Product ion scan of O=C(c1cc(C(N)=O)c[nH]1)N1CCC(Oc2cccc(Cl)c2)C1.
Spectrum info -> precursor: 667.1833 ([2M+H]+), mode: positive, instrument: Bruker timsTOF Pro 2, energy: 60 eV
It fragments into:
70.065[20]  94.029[6]  120.009[5]  137.035[50]  153.012[4]  181.040[4]  196.018[9]  198.069[100]  224.048[9]
CCS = 245.1
